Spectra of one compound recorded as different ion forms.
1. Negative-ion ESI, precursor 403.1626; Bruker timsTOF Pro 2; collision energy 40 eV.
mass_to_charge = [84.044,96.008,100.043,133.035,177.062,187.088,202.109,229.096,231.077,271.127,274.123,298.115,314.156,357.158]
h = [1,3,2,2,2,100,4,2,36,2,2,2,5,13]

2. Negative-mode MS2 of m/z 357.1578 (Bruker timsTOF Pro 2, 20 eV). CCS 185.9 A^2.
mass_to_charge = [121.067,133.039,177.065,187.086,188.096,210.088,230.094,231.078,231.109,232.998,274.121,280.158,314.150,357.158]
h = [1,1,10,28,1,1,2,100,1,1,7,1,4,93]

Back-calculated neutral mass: 358.1644 from 403.1626 as [M+HCOO]-, 358.1651 from 357.1578 as [M-H]-.
State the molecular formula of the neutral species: C18H22N4O4. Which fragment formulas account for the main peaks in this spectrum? from the [M-H]- precursor, 314.150 C17H20N3O3-, 274.121 C14H16N3O3-, 187.086 C11H11N2O-, 177.065 C9H9N2O2-. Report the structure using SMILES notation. COc1ccc(Cn2cc(C(=O)N3CCOC(CC(N)=O)C3)cn2)cc1.
